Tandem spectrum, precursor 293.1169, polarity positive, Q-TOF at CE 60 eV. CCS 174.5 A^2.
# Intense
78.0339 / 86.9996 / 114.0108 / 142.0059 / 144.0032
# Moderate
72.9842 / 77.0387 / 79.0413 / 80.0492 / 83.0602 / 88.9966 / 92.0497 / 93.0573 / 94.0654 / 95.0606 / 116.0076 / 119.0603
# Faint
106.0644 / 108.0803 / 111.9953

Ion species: [M+H]+. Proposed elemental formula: C14H17ClN4O. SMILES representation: Cn1cc(C2CCCN2C(=O)c2cc(Cl)cn2C)cn1.
